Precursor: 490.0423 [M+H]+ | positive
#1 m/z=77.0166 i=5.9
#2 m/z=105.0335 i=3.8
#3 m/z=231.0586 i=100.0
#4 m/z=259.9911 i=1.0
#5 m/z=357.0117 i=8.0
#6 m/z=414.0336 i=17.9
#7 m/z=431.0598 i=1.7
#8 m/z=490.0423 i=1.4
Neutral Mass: 489.0358
Formula: C21H20BrN3O4S
Smiles: C(Oc1c(Br)cc(C2NC(=S)NC(c3ccccc3)=C2C(C)=O)cc1OC)C(N)=O
Name: 2-[4-(5-acetyl-6-phenyl-2-thioxo-1,2,3,4-tetrahydro-4-pyrimidinyl)-2-bromo-6-methoxyphenoxy]acetamide
Instrument: Orbitrap ID-X
Collision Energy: NCE 20
